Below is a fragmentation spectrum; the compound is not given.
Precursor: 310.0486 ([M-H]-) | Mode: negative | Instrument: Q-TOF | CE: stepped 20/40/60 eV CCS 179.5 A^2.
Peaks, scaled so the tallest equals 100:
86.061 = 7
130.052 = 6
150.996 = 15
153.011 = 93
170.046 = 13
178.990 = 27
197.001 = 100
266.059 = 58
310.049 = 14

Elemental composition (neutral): C14H14ClNO5. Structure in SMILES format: O=C(O)C1COCCN1C(=O)C1Cc2cc(Cl)ccc2O1.
